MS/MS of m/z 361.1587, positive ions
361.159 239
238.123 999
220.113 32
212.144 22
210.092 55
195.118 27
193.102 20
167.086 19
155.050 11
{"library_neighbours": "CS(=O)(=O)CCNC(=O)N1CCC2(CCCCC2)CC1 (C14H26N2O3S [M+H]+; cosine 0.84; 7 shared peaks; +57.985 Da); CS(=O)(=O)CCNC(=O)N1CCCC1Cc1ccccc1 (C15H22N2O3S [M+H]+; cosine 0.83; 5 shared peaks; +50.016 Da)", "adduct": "[M+H]+", "candidate_formulas": "C19H24N2O3S (+1.8 ppm), C17H26FO5P (+3.4 ppm), C12H18F6N6 (+4.7 ppm), C11H29ClN6OS2 (-5.2 ppm); 86 CHNOPSFCl formulas within 10 ppm", "formula": "C19H24N2O3S", "fragments": "238.123 C16H16NO+, 220.113 C16H14N+, 210.092 C14H12NO+", "groups": "sulfone, urea, benzene ring, piperidine", "smiles": "CS(=O)(=O)CCNC(=O)N1CCC(c2cccc3ccccc23)CC1", "instrument": "Bruker timsTOF Pro 2", "collision_energy": "20 eV", "ccs": "191.2"}
